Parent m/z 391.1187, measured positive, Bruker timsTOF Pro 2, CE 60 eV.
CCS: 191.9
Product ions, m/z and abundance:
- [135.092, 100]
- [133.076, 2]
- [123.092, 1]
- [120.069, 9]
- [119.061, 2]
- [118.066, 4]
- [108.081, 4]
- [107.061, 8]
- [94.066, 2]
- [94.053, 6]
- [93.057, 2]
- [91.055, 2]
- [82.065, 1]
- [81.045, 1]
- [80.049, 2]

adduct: [M+H]+
formula: C16H18N6O4S
smiles: Cn1c(=O)[nH]c(=O)c2cc(S(=O)(=O)NCc3cn4c(n3)CCCC4)cnc21
